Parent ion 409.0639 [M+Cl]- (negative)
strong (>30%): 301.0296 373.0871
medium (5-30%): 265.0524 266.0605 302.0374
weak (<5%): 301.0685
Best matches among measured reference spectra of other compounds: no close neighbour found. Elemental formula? C18H16ClFN4O2. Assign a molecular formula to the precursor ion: C18H16Cl2FN4O2-. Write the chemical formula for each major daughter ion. 373.0871 C18H15ClFN4O2-, 301.0296 C14H7ClFN4O-. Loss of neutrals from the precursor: ClH (hydrogen chloride) to 373.0871. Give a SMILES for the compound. Nc1cc2c(Nc3ccc(F)c(Cl)c3)ncnc2cc1OC1CCOC1. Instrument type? Orbitrap ID-X. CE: stepped or merged NCE 15/20/60.
